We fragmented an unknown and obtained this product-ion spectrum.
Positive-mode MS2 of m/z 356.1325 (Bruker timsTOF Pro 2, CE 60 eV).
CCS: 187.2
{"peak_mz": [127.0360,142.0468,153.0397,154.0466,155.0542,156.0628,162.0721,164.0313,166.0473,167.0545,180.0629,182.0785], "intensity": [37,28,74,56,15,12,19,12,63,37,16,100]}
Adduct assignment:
[M+H]+
Chemical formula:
C18H15F2N5O
What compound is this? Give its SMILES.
CC(C(=O)N1CCc2c(F)cc(F)cc21)n1nnc(-c2ccccc2)n1
